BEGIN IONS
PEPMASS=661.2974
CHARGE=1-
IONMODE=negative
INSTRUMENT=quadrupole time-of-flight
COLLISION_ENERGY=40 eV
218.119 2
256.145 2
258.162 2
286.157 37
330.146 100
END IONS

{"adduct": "[2M-H]-", "formula": "C17H21N3O4", "fragments": "330.146 C17H20N3O4-; 286.157 C16H20N3O2-", "groups": "carboxylic acid; amide; piperidine; furan; pyrazole", "smiles": "CC(C)c1occc1C(=O)N1CCC(n2cc(C(=O)O)cn2)CC1"}
